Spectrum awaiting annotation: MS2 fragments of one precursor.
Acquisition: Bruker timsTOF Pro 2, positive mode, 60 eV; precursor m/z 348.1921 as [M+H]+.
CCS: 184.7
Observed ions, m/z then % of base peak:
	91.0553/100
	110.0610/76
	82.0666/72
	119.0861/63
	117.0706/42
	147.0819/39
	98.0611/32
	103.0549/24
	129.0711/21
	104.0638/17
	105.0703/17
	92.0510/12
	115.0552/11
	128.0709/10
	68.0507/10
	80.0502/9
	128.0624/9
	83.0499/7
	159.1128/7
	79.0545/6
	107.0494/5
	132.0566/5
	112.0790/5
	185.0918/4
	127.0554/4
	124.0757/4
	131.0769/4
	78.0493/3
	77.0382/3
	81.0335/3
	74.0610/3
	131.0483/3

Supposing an [M+H]+ ion, M works out to 348.1921 - 1.0073 = 347.1848 Da.
Taking C18H25N3O4 from the 35 candidates at 10 ppm (+0.9 ppm error, RDBE 8).
Main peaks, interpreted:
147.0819 C10H11O+, loss of C8H15N3O3
129.0711 C10H9+, loss of C8H17N3O4
119.0861 C9H11+, loss of C9H15N3O4
117.0706 C9H9+, loss of C9H17N3O4
110.0610 C6H8NO+, loss of C12H18N2O3
103.0549 C8H7+, loss of C10H19N3O4
98.0611 C5H8NO+, loss of C13H18N2O3
91.0553 C7H7+, loss of C11H19N3O4; benzyl/tropylium
82.0666 C5H8N+, loss of C13H18N2O4
Explained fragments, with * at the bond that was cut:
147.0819 *Cc1ccc2c(c1)CCOC2
Record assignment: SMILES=CNC(=O)CC1CN(C(=O)NCc2ccc3c(c2)CCOC3)CC1O; formula=C18H25N3O4
